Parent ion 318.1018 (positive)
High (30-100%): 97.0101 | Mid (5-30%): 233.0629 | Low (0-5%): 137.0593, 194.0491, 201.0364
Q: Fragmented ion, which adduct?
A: [M+H]+
Q: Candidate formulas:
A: C14H15N5O2S (-0.4 ppm), C7H18ClFN7O2P (+4.1 ppm), C16H16ClN3O2 (+4.5 ppm); 28 CHNOPSFCl formulas within 5 ppm
Q: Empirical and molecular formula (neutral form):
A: C14H15N5O2S
Q: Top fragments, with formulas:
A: 233.0629 C13H13O2S+, 137.0593 C8H9O2+, 97.0101 C5H5S+
Q: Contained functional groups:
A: methoxy, benzene ring, thiophene
Q: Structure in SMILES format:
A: COc1cc(CNc2nn[nH]n2)ccc1OCc1cccs1
Q: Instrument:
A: Orbitrap ID-X
Q: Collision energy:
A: NCE 15
